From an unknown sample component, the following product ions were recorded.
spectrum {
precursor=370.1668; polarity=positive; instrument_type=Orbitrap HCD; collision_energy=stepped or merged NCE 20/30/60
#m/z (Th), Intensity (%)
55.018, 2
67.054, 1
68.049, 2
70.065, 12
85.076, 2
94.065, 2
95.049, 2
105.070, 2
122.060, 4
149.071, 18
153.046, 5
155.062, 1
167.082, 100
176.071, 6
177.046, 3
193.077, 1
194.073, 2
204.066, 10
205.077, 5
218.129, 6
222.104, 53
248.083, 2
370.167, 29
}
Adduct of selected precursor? [M+H]+
Q: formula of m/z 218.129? C12H16N3O+
Elemental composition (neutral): C19H20FN5O2
Ring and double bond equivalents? 12
Inferred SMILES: O=C(c1n[nH]c2c1CCCC2)N1CCC(Nc2nc3c(F)cccc3o2)C1
